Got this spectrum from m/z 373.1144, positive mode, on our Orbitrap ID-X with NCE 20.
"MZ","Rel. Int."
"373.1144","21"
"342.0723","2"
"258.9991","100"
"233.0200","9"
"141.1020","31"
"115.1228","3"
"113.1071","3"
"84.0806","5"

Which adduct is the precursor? [M+H]+. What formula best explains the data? C18H20N4OS2. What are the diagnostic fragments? 84.0806 = tetrahydropyridinium (piperidine type). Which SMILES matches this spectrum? CNC1CCCN(C(=O)c2cc3sc(Nc4ccccc4)nc3s2)C1.
